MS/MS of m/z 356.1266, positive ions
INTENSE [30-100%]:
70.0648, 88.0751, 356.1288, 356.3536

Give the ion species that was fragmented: [M+Na]+
Formulas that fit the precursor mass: C16H22F3NOS (-0.1 ppm), C18H20FNO4 (-0.8 ppm), C11H17F2N7O3 (+3.9 ppm); 27 CHNOPSFCl formulas within 5 ppm
Deduce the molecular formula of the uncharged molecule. C18H20FNO4
From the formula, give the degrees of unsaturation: 9
2D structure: Cc1ccc(CN(C(=O)C2OCCOC2C)c2ccc(F)cc2)o1
MS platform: Orbitrap ID-X
Energy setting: NCE 20/45/60 merged
